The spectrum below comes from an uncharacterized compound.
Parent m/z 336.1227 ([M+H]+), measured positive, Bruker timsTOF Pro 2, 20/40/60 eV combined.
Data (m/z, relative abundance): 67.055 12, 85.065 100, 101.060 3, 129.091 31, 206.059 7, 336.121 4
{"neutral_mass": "335.1145", "precursor_ion": "C15H18F4NO3+", "fragments": "129.091 C7H13O2+; 85.065 C5H9O+; 67.055 C5H7+", "formula": "C15H17F4NO3", "rdbe": "6", "groups": "amide; benzene ring; trifluoromethyl; aryl fluoride", "smiles": "O1CCCC1COC(C)C(=O)Nc1cc(C(F)(F)F)ccc1F"}
